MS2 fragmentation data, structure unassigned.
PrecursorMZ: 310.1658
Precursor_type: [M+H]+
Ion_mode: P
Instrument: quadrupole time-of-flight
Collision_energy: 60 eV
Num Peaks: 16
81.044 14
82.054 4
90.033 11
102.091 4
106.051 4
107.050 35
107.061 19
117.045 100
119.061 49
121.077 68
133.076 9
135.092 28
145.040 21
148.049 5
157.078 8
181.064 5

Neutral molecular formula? C17H19N5O. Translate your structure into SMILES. CN(CC1CCn2ccnc2C1)C(=O)c1cccc2nccn12.
